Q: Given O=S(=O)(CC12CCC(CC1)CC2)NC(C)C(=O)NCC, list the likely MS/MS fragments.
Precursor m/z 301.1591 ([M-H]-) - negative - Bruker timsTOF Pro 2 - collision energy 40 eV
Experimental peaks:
115.0878 (rel. 100)
202.0906 (rel. 41)
63.9636 (rel. 32)
105.9971 (rel. 20)
301.1593 (rel. 19)
187.0792 (rel. 12)
78.9733 (rel. 7)
153.0925 (rel. 7)
98.0610 (rel. 5)
228.1042 (rel. 3)
